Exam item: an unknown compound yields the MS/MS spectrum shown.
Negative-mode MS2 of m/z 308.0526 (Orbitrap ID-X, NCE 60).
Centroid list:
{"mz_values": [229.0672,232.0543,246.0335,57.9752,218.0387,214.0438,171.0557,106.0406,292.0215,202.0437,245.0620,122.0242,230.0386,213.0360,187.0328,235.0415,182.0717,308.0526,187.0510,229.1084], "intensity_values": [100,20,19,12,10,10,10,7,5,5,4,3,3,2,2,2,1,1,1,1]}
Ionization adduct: [M-H]-. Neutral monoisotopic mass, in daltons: 309.0606. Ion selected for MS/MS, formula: C13H14N3O2S2-. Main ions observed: 246.0335 C11H8N3O2S-; 232.0543 C11H10N3OS-; 229.0672 C12H11N3S-. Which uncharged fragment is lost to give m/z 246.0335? C2H6S. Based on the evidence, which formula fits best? C13H15N3O2S2. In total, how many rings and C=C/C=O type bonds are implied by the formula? 8. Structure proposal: CSc1ncc(C)c(Nc2ccc(S(C)(=O)=O)cc2)n1.
